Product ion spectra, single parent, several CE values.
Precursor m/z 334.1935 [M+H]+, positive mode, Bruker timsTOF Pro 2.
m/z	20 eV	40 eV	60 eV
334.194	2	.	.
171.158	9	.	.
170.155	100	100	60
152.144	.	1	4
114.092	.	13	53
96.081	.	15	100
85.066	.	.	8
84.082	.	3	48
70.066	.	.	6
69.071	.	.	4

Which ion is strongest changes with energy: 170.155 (C10H20NO+) at the low end, 96.081 (C6H10N+) at the high end.
Major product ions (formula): 170.155 C10H20NO+, 114.092 C6H12NO+, 96.081 C6H10N+, 84.082 C5H10N+
Formula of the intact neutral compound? C18H24FN3O2
Identify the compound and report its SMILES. CC(C)(O)CCN1CCCCC1c1nnc(-c2ccccc2F)o1
